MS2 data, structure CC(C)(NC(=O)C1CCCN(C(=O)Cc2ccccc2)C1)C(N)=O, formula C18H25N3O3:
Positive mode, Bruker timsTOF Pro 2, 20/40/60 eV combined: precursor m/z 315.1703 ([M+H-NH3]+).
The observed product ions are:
ions <- data.frame(mz_values = c(82.0657, 84.0815, 112.0765, 202.1223, 230.1184, 230.1323, 231.1146, 287.1754),
  intensity_values = c(7, 57, 75, 19, 100, 16, 4, 37),
  ion = c("C5H8N+", "C5H10N+", "C6H10NO+", "C13H16NO+", "C14H16NO2+", NA, "C13H15N2O2+", "C17H23N2O2+"))
CCS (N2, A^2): 170.9
